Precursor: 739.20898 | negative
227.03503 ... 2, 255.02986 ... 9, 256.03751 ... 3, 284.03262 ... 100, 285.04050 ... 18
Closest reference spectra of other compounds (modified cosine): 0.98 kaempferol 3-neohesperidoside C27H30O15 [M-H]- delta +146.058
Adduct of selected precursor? [M-H]-
What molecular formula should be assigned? C33H40O19
Which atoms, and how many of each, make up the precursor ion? C33H39O19-
Which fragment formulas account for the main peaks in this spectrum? 285.04050 C15H9O6-, 284.03262 C15H8O6-, 256.03751 C14H8O5-, 255.02986 C14H7O5-
Rings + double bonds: 14
Which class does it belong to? Flavonoid glycosides
npclassifier: Shikimates and Phenylpropanoids; Flavonoids; Flavonols
Compound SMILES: CC1OC(OCC2OC(Oc3c(-c4ccc(O)cc4)oc4cc(O)cc(O)c4c3=O)C(OC3OC(C)C(O)C(O)C3O)C(O)C2O)C(O)C(O)C1O
Name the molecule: Clitorin
Where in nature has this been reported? Lysimachia nummularia, Lysimachia fortunei, Lysimachia christinae, among others
MS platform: Orbitrap ID-X
Which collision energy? NCE 45
